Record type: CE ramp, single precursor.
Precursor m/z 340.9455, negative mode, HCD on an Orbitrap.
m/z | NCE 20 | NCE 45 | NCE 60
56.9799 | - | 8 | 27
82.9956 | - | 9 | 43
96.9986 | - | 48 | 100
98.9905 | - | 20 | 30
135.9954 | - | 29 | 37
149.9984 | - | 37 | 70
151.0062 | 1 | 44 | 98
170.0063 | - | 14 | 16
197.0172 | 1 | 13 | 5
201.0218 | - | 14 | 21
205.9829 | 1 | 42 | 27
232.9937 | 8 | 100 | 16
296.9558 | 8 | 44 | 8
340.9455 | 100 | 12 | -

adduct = [M-H]-
fragments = 296.9558 C11H6ClN2O2S2-; 151.0062 C7H4ClN2-; 149.9984 C7H3ClN2-; 135.9954 C7H3ClN-; 98.9905 C4H3OS-; 82.9956 C4H3S-
formula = C12H7ClN2O4S2
smiles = N#Cc1cc(NS(=O)(=O)c2ccc(C(=O)O)s2)ccc1Cl
